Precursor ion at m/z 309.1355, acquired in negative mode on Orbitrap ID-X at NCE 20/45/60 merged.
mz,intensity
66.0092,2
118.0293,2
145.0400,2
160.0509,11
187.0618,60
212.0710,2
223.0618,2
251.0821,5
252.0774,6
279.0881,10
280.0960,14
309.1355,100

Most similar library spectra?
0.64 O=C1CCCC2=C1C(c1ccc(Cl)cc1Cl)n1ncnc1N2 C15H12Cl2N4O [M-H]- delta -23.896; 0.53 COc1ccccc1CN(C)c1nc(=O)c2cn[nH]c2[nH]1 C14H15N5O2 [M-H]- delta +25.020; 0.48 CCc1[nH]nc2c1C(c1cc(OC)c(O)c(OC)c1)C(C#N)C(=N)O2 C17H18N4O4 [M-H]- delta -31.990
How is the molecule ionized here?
[M-H]-
Formula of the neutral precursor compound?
C17H18N4O2
MS2 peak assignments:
280.0960 C15H12N4O2-, 187.0618 C9H7N4O-, 160.0509 C8H6N3O-
Canonical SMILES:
CCOc1ccc(C2C3=C(CCCC3=O)Nc3ncnn32)cc1
